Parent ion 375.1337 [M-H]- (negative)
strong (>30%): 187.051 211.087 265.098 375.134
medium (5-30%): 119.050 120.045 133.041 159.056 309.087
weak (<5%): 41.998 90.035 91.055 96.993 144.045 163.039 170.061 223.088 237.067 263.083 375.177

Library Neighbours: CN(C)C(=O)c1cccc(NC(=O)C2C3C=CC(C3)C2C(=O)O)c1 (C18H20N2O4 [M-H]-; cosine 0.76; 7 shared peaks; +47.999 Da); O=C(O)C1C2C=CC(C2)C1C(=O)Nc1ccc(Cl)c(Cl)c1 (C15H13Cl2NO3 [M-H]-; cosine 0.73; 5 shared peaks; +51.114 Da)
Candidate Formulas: C16H21N6O3P (-0.8 ppm), C16H31Cl2FO2S (+1.0 ppm), C15H30Cl2O6 (-2.6 ppm), C13H27F2N2O4PS (+3.3 ppm), C22H20N2O4 (-3.5 ppm); 59 CHNOPSFCl formulas within 5 ppm
Formula: C22H20N2O4
Precursor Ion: C22H19N2O4-
Smiles: O=C(Nc1cccc(NC(=O)C2C3CC4OC(=O)C2C4C3)c1)c1ccccc1
Instrument: Orbitrap ID-X
Collision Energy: merged NCE 20/45/60
